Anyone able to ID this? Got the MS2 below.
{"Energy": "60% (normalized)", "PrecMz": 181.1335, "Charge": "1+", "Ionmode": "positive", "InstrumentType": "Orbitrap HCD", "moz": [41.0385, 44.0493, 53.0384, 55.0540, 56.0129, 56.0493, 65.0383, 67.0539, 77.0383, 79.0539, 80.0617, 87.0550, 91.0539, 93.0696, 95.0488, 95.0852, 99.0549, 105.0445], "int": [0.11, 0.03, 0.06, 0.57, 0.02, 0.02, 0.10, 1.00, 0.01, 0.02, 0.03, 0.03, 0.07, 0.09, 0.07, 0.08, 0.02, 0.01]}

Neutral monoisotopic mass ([M+H]+): 181.1335 - 1.0073 = 180.1262 Da
Nothing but C10H16N2O fits inside 5 ppm (-0.2 ppm off, RDBE 4).
Assigned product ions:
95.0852 C7H11+, loss of C3H6N2O
93.0696 C7H9+, loss of C3H8N2O
91.0539 C7H7+, loss of C3H10N2O
67.0539 C5H7+, loss of C5H10N2O
65.0383 C5H5+, loss of C5H12N2O
55.0540 C4H7+, loss of C6H10N2O
53.0384 C4H5+, loss of C6H12N2O
44.0493 C2H6N+, loss of C8H11NO
41.0385 C3H5+, loss of C7H12N2O
Possible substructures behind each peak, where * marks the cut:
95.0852 *C(C1CC1)C1CC1
93.0696 *C(C1CC1)C1CC1
Everything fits Rilmenidine, C10H16N2O, SMILES C1COC(NC(C2CC2)C2CC2)=N1.
